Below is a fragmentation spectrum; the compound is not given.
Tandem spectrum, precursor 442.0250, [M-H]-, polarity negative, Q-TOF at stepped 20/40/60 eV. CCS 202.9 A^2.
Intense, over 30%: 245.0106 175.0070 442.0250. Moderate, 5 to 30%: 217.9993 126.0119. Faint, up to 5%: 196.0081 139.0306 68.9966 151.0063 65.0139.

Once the [M-H]- adduct is accounted for, M = 442.0250 + 1.0073 = 443.0323 Da.
Taking C18H13ClF3N3O3S from the 329 candidates at 10 ppm (+1.0 ppm error, RDBE 12).
Diagnostic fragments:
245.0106 C10H5ClF3N2-, loss of C8H7NO3S
175.0070 C9H4ClN2-, loss of C9H8F3NO3S
Substructure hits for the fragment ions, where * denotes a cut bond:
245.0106 *c1cnn(-c2ccc(Cl)cc2)c1C(F)(F)F
175.0070 *c1cnn(-c2ccc(Cl)cc2)c1*
On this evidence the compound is 1-(4-chlorophenyl)-N-(4-methanesulfonylphenyl)-5-(trifluoromethyl)-1H-pyrazole-4-carboxamide (C18H13ClF3N3O3S), SMILES CS(=O)(=O)c1ccc(NC(=O)c2cnn(-c3ccc(Cl)cc3)c2C(F)(F)F)cc1.
